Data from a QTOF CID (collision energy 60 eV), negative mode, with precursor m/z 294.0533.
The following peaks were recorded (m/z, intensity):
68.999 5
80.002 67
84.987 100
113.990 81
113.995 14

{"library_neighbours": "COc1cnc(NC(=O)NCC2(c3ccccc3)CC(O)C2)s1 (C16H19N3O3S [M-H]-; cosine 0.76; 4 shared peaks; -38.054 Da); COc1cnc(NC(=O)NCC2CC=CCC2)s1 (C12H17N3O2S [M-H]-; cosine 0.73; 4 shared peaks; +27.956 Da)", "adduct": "[M-H]-", "formula": "C10H12F3N3O2S", "fragments": "113.990 C3H2N2OS-; 84.987 C2HN2S-", "rdbe": "5", "smiles": "COc1cnc(NC(=O)NCC2CC2C(F)(F)F)s1"}
